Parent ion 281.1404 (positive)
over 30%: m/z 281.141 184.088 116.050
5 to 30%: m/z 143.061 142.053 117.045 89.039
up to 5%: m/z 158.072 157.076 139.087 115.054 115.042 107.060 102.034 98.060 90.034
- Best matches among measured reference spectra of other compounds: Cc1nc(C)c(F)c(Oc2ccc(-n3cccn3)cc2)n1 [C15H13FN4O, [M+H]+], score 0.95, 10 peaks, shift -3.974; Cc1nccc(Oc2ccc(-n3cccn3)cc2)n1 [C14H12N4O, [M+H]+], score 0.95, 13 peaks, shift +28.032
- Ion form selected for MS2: [M+H]+
- Candidate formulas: C8H18ClFN8 (+1.5 ppm), C16H16N4O (+2.5 ppm), C13H26ClO2P (-9.9 ppm); 20 CHNOPSFCl formulas within 10 ppm
- What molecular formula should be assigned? C16H16N4O
- What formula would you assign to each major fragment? 143.061 C9H7N2+, 142.053 C9H6N2+, 117.045 C7H5N2+, 90.034 C6H4N+
- Count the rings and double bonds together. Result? 11
- Structural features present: benzene ring, pyrazole, pyrimidine
- What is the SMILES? CCc1cc(Oc2ccc(-n3cccn3)cc2)nc(C)n1
- Instrument: Bruker timsTOF Pro 2
- Collision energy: stepped 20/40/60 eV
- Collision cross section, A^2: 172.6
